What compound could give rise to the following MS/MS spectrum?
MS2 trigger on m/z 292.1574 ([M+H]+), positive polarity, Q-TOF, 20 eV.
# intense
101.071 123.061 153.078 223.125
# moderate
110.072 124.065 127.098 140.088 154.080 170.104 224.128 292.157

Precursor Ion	C14H19FN5O+
Fragments	223.125 C12H16FN2O+; 170.104 C6H12N5O+; 153.078 C6H9N4O+; 140.088 C8H11FN+; 127.098 C5H11N4+; 123.061 C8H8F+; 110.072 C5H8N3+; 101.071 C4H9N2O+
Formula	C14H18FN5O
Rdbe	8
Smiles	CC(NC(=O)NCCCn1cncn1)c1ccccc1F
Name	1-[1-(2-fluorophenyl)ethyl]-3-[3-(1H-1,2,4-triazol-1-yl)propyl]urea
